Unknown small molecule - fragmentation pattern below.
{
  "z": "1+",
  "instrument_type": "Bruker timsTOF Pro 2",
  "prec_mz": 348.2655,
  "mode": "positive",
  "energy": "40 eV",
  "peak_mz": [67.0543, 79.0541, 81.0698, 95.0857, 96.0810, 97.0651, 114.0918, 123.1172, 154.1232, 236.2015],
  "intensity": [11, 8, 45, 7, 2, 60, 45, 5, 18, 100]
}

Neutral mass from [M+H]+: 348.2655 - 1.0073 = 347.2582 Da.
11 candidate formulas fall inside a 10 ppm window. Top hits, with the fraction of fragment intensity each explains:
C17H34FN3O3 -0.6 ppm, 64%
C18H38NO3P -2.0 ppm, 64%
C20H33N3O2 +2.7 ppm, 100%
C17H37N3O2S -7.0 ppm, 64%
C13H30FN9O +7.2 ppm, 100%
Equal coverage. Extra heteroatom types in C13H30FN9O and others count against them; C20H33N3O2 stands (+2.7 ppm, RDBE 6).
Assign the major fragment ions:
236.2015 C15H26NO+, loss of C5H8N2O
154.1232 C9H16NO+, loss of C11H18N2O
114.0918 C6H12NO+, loss of C14H22N2O
97.0651 C6H9O+, loss of C14H25N3O
81.0698 C6H9+, loss of C14H25N3O2
Pieces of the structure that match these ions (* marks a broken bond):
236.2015 *C(NC1CCCC(C2CC2)C1)C1CCOCC1
114.0918 *NC(*)C1CCOCC1
97.0651 *C(*)C1CCOCC1
Pretty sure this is CC(C)c1noc(C(NC2CCCC(C3CC3)C2)C2CCOCC2)n1 - formula checks out as C20H33N3O2.
